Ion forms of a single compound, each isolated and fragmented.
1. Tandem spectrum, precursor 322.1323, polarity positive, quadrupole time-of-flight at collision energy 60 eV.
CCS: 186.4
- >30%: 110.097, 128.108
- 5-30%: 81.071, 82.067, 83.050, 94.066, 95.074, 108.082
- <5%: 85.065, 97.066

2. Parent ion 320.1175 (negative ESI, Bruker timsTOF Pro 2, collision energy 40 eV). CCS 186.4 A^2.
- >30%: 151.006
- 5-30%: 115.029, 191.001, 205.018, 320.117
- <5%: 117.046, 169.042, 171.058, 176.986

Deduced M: 321.1250 from 322.1323 as [M+H]+, 321.1248 from 320.1175 as [M-H]-.
What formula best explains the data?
C16H20ClN3O2
Fragmentation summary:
from the [M-H]- precursor, 205.018 C10H6ClN2O-; 191.001 C9H4ClN2O-; 151.006 C7H4ClN2-; 115.029 C7H3N2-
Q: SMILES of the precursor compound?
N(C(=O)CCN1CCC(CO)CC1)c1ccc(C#N)c(Cl)c1
